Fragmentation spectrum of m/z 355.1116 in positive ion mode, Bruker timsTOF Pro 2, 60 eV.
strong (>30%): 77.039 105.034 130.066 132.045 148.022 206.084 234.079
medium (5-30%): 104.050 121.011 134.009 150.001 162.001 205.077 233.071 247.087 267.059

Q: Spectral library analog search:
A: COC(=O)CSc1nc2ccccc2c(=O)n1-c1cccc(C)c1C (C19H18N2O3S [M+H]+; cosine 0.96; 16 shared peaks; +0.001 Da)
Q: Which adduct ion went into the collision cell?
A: [M+H]+
Q: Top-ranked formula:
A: C19H18N2O3S
Q: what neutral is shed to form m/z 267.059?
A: C4H8O2
Q: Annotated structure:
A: COC(=O)CSc1nc2ccccc2c(=O)n1-c1cc(C)ccc1C
